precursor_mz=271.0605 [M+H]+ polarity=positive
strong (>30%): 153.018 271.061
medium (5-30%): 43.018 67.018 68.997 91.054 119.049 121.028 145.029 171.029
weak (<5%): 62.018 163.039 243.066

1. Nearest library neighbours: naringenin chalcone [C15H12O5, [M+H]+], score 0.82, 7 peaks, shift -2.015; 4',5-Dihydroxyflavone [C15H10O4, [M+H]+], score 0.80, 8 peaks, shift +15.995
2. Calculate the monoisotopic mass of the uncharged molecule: 270.0528
3. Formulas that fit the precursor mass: C7H12ClFN4O4 (+0.4 ppm), C15H10O5 (+1.5 ppm), C16H6N4O (-3.5 ppm), C7H14N2O7S (+3.9 ppm), C10H11ClN4O3 (+4.6 ppm); 18 CHNOPSFCl formulas within 5 ppm
4. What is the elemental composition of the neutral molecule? C15H10O5
5. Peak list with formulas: 153.018 C7H5O4+; 145.029 C9H5O2+; 119.049 C8H7O+
6. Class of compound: Flavonoids / Flavones
7. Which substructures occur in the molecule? phenol, benzene ring
8. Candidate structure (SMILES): O=c1cc(-c2ccc(O)cc2)oc2cc(O)cc(O)c12
9. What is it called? apigenin
10. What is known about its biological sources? Matricaria chamomilla, Olea europaea, Brassica oleracea and others
11. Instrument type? Orbitrap ID-X
12. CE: merged NCE 20/60
